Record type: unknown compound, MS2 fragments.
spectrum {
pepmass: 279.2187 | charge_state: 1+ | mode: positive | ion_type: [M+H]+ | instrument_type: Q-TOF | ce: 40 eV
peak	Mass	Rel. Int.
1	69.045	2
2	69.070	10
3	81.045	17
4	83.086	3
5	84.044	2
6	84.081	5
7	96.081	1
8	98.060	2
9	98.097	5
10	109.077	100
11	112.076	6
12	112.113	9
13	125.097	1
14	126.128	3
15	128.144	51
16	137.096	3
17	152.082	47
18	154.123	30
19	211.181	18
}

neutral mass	278.2107
precursor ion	C15H27N4O+
fragments	211.181 C12H23N2O+, 154.123 C9H16NO+, 152.082 C7H10N3O+, 128.144 C8H18N+, 109.077 C6H9N2+
formula	C15H26N4O
rdbe	5
groups	urea, pyrazole
smiles	CC1(C)CCCN(C(=O)NCCCn2cccn2)CC1
